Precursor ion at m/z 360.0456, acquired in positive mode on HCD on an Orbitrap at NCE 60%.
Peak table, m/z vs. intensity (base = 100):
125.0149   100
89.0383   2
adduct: [M+H]+
formula: C18H14ClNO3S
precursor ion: C18H15ClNO3S+
groups: ester; ketone; methoxy; thioether; benzene ring; aryl chloride
smiles: O=C1c2ccccc2N=C(SCc2ccccc2Cl)C1C(=O)OC
